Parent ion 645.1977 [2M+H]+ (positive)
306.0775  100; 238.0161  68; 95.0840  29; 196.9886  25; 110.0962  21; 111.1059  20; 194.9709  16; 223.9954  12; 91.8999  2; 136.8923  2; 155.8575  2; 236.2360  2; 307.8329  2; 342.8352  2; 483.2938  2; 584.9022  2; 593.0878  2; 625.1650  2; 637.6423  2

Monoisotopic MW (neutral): 322.0963. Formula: C13H17F3N2O2S. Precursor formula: C26H35F6N4O4S2+. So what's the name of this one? 1-[3-methyl-1-(3,4,5-trifluorobenzenesulfonyl)piperidin-2-yl]methanamine. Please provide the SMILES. CC1CCCN(S(=O)(=O)c2cc(F)c(F)c(F)c2)C1CN. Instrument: Bruker timsTOF Pro 2. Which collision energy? 60 eV. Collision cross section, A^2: 244.7.
